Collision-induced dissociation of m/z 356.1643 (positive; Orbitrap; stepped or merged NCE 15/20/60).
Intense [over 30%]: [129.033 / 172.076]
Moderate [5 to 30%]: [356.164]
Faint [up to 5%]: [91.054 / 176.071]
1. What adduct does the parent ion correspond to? [M+H]+
2. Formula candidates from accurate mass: C24H21NO2 (-0.6 ppm), C11H23ClF5N5 (+2.3 ppm), C14H30NO5PS (-3.4 ppm), C12H24F2N5O3P (-4.1 ppm), C13H23F2N3O6 (+4.3 ppm); 30 CHNOPSFCl formulas within 5 ppm
3. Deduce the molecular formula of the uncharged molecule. C24H21NO2
4. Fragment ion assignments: 172.076 C11H10NO+, 129.033 C9H5O+, 91.054 C7H7+
5. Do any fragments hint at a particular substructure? 91.054 = benzyl/tropylium
6. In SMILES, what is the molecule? c1(Cc2ccccc2)ccccc1OCCNC(=O)C#Cc1ccccc1
